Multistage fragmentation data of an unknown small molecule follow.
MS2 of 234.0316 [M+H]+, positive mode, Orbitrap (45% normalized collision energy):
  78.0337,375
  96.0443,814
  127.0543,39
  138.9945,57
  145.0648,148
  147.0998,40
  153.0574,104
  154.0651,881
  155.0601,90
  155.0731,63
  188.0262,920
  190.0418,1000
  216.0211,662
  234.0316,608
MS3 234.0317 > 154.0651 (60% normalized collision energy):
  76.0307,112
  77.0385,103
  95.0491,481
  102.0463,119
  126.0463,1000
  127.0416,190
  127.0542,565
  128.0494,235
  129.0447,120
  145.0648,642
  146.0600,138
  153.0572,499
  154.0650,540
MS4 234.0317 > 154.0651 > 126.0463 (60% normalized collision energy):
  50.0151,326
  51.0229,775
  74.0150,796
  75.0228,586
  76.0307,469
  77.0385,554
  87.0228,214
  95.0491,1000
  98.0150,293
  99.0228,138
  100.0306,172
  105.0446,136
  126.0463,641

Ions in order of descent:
C12H9ClNO2+ -(CHClO2)-> C11H8N+ -(CH2N)-> C10H6+
- Which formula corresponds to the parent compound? C12H8ClNO2
- Candidate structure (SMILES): O=C(O)c1cc(-c2ccccn2)ccc1Cl
